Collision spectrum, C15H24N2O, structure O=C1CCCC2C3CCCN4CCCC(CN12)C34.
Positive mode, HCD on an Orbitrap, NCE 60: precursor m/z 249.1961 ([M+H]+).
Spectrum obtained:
70.065	13
84.081	17
96.081	22
98.060	23
98.096	12
110.096	31
112.076	24
120.081	10
122.096	12
134.096	11
136.112	13
148.112	91
150.128	43
176.107	32
247.180	21
249.196	100
